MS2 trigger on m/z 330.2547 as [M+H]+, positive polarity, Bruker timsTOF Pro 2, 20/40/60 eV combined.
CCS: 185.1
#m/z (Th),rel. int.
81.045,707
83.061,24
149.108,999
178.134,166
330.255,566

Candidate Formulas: C20H31N3O (+2.2 ppm), C18H36NO2P (-2.9 ppm), C19H36ClNO (-3.4 ppm), C15H31F4N3 (+6.1 ppm), C13H28FN9 (+6.8 ppm); 8 CHNOPSFCl formulas within 10 ppm
Formula: C20H31N3O
Groups: tertiary amine; pyrazole
Smiles: c1cn(C2CCCC2)nc1CN1CC2(CCC2)C1C1CCOCC1
